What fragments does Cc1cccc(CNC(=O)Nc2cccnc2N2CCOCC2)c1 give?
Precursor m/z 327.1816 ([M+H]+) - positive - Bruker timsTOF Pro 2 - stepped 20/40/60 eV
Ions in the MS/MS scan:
mz: 311.1815 | intensity: 5; mz: 221.1440 | intensity: 3; mz: 203.1304 | intensity: 3 | assignment: C11H15N4+; mz: 196.1324 | intensity: 4; mz: 195.1239 | intensity: 100 | assignment: C9H15N4O+; mz: 190.1227 | intensity: 4; mz: 180.1144 | intensity: 4 | assignment: C9H14N3O+; mz: 166.1210 | intensity: 7; mz: 159.0816 | intensity: 11; mz: 153.1127 | intensity: 11; mz: 144.0582 | intensity: 33 | assignment: C8H6N3+; mz: 134.0747 | intensity: 3; mz: 129.0703 | intensity: 6; mz: 127.0541 | intensity: 8; mz: 123.0888 | intensity: 4; mz: 116.0629 | intensity: 7; mz: 105.0706 | intensity: 5 | assignment: C8H9+
CCS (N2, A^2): 175.3
